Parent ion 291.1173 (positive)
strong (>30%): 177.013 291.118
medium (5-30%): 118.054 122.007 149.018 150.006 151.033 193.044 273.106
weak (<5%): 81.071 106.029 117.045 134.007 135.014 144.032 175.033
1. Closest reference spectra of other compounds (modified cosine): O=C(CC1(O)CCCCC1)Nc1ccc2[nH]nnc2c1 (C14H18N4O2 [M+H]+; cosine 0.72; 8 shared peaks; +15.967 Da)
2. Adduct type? [M+H]+
3. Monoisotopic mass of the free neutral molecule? 290.1089
4. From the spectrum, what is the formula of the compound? C15H18N2O2S
5. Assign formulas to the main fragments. 273.106 C15H17N2OS+; 193.044 C9H9N2OS+; 177.013 C8H5N2OS+; 151.033 C7H7N2S+; 149.018 C7H5N2S+
6. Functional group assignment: amide, alcohol, benzene ring
7. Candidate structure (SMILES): O=C(CC1(O)CCCCC1)Nc1ccc2sncc2c1
8. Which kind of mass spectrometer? Bruker timsTOF Pro 2
9. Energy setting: stepped 20/40/60 eV
